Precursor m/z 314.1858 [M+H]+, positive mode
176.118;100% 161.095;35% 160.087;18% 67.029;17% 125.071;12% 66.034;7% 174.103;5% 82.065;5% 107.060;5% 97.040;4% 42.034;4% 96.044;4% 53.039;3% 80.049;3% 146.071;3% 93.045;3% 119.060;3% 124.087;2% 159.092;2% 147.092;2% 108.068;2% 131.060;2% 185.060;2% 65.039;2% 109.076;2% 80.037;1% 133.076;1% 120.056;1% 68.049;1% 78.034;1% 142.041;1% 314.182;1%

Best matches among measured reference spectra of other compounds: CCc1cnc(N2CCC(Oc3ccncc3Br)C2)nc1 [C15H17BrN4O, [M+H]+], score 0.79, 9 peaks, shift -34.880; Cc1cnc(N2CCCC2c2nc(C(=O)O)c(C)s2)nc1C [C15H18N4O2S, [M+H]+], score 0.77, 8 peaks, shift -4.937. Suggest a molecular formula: C18H23N3O2. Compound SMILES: COc1ccc(C2CCCN2c2nc(C)cc(C)n2)c(OC)c1. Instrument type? Orbitrap ID-X, MSn scans merged into one pseudo-MS2. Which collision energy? NCE 15/20/40/60 merged.
